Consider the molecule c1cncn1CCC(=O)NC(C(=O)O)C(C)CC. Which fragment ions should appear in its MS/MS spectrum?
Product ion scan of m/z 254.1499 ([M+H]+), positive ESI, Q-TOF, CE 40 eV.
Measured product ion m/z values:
strong (>30%): 72.0453 73.0659 97.0653 112.0764 140.1078 141.0665
medium (5-30%): 84.0450 115.0760
CCS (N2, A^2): 159.9
